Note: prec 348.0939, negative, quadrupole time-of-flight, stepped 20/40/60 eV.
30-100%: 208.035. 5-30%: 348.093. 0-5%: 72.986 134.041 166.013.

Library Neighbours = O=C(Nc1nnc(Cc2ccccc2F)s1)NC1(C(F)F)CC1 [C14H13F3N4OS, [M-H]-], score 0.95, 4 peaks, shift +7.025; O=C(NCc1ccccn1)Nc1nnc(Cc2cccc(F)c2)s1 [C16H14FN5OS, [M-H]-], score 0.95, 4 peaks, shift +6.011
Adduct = [M-H]-
Neutral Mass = 349.1009
Formula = C15H16FN5O2S
Fragments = 208.035 C9H7FN3S-
Smiles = CN1CC(NC(=O)Nc2nnc(Cc3cccc(F)c3)s2)CC1=O
